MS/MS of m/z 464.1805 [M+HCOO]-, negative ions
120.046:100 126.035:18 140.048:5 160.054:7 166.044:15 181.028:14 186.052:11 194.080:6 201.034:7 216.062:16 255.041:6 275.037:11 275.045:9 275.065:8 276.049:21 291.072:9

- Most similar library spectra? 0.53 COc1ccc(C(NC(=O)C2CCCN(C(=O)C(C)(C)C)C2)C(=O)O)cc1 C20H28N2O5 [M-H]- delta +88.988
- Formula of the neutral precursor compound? C22H24F3N3O2
- Identify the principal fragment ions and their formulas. 181.028 C10H4F3-; 120.046 C7H6NO-
- Structural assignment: O=C(NCCC(=O)N1CCN(Cc2cccc(C(F)(F)F)c2)CC1)c1ccccc1
- MS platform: Bruker timsTOF Pro 2
- Energy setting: 60 eV
- Collision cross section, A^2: 207.9
